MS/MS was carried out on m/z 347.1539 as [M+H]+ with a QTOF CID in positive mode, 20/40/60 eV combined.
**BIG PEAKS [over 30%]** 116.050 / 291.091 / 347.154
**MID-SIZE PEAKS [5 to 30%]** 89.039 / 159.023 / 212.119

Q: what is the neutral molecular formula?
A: C17H22N4O2S
Q: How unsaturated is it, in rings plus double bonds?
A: 9
Q: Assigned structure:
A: Cc1nn(Cc2cccc(C#N)c2)c(C)c1S(=O)(=O)NC(C)(C)C
